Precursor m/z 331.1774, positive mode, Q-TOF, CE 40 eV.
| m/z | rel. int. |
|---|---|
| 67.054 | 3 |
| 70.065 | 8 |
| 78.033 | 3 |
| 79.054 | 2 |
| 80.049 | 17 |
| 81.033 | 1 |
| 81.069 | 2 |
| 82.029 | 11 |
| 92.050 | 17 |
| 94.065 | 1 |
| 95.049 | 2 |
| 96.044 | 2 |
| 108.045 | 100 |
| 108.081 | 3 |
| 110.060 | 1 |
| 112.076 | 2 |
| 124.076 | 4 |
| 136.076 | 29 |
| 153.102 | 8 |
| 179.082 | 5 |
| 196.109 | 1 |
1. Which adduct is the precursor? [M+H]+
2. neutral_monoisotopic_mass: 330.1692
3. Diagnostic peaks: 70.065 = pyrrolinium (proline/pyrrolidine immonium)
4. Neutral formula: C17H22N4O3
5. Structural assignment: CCOc1ncccc1CNC(=O)N1CCCC1c1cc(C)no1
